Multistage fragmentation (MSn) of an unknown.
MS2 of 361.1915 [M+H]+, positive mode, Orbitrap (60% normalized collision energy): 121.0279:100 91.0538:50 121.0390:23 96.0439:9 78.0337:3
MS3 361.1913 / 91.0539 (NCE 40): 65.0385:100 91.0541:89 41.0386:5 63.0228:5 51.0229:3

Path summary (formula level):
C23H25N2O2+, minus C16H18N2O2 gives C7H7+
{"formula": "C23H24N2O2", "smiles": "CC(C)COc1ccc(C(=O)N(Cc2ccccc2)c2ccccn2)cc1"}
